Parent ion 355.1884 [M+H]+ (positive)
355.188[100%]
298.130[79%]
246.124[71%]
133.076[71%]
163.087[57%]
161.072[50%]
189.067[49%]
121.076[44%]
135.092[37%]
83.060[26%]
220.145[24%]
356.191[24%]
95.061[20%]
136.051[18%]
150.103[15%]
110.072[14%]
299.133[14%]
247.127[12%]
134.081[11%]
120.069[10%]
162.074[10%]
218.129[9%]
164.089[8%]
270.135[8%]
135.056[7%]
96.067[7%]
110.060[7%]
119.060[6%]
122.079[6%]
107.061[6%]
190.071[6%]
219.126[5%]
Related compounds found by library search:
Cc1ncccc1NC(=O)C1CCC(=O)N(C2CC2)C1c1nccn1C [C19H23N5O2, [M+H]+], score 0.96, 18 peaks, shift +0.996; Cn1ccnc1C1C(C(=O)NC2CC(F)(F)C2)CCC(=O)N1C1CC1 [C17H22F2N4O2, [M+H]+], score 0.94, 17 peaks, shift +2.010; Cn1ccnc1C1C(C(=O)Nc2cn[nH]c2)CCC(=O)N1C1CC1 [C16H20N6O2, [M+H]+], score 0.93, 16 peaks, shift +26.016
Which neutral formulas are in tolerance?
C15H23FN6O3 (-1.3 ppm), C18H22N6O2 (+2.0 ppm), C15H26ClF3N4 (+3.7 ppm), C20H31ClOS (+7.6 ppm), C15H23F5N4 (-8.9 ppm); 51 CHNOPSFCl formulas within 10 ppm
Composition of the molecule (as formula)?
C18H22N6O2
What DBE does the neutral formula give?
11
Give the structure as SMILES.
Cc1ncc(NC(=O)C2CCC(=O)N(C3CC3)C2c2nccn2C)cn1
MS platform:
Bruker timsTOF Pro 2
Collision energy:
20/40/60 eV combined
CCS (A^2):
189.8
